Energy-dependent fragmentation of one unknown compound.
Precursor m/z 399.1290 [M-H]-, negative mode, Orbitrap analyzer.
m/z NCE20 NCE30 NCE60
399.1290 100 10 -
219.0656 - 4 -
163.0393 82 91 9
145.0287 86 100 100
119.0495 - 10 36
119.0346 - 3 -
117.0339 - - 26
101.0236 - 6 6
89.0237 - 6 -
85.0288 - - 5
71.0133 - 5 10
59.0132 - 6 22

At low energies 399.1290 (C18H23O10-) dominates the spectrum; 145.0287 (C9H5O2-) does so at high energies.
formula	C18H24O10
smiles	O=C(C=Cc1ccc(O)cc1)OC(CO)COC1OC(CO)C(O)C(O)C1O
name	Regaloside H
main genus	Lilium
